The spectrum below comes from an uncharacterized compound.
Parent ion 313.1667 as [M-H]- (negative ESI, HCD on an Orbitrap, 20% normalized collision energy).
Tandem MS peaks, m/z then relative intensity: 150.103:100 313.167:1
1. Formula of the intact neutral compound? C17H22N4O2
2. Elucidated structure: COCc1cccc(NC(=O)N2CCCCC2c2ccn[nH]2)c1
